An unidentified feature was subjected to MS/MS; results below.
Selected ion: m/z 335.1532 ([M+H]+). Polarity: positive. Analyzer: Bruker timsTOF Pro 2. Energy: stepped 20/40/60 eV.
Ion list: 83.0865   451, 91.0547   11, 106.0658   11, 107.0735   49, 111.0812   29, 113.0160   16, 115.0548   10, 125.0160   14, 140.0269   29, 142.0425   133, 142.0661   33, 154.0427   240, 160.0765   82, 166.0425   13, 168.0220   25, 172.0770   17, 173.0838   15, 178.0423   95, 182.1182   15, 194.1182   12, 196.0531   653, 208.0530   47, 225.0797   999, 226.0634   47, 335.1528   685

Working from [M+H]+: M = 335.1532 - 1.0073 = 334.1459 Da.
Accurate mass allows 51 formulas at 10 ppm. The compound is C18H23ClN2O2 (+3.3 ppm, 8 rings plus double bonds).
Fragment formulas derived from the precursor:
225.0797 C11H14ClN2O+, loss of C7H10O
196.0531 C10H11ClNO+, loss of C8H13NO
154.0427 C8H9ClN+, loss of C10H15NO2
142.0425 C7H9ClN+, loss of C11H15NO2
83.0865 C6H11+, loss of C12H13ClN2O2
Annotation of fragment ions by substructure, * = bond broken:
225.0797 *N1CC(C(=O)Nc2cc(C)ccc2Cl)C1
142.0425 *Nc1cc(C)ccc1Cl
83.0865 *C1CCCCC1
The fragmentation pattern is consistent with Cc1ccc(Cl)c(NC(=O)C2CN(C(=O)C3CCCCC3)C2)c1, formula C18H23ClN2O2.
